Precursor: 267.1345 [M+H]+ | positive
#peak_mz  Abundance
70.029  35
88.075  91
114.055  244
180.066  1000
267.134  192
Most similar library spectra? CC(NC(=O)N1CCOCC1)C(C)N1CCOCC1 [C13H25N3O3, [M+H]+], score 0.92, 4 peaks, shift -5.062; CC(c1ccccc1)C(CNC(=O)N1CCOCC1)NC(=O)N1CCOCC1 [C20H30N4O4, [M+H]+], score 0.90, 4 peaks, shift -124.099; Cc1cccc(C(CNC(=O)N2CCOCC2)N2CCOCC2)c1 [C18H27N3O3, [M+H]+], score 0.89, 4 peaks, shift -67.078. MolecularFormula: C13H18N2O4. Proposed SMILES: COC(=O)c1c(C)[nH]c(C(=O)N2CCOCC2)c1C. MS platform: Bruker timsTOF Pro 2. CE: 20 eV. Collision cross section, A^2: 162.0.
